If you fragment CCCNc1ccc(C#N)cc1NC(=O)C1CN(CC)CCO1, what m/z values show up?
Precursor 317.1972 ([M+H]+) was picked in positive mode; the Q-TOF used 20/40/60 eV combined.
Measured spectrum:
72.081 3; 84.081 48; 86.060 2; 86.097 16; 100.076 29; 114.092 100; 144.056 2; 299.187 59; 317.198 80
CCS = 191.1
